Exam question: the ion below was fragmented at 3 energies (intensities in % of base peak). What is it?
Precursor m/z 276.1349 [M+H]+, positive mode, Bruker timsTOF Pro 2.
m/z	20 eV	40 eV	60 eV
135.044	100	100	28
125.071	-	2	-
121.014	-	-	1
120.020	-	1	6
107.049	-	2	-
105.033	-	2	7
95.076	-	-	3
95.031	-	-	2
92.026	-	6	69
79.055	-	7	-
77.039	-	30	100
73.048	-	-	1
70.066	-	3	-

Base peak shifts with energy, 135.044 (C8H7O2+) first, then 77.039 (C6H5+) at the top of the ramp.
{"formula": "C14H17N3O3", "smiles": "c1(C(=O)NC(C)(C)c2nc(C)no2)ccccc1OC", "name": "2-methoxy-N-[2-(3-methyl-1,2,4-oxadiazol-5-yl)propan-2-yl]benzamide"}
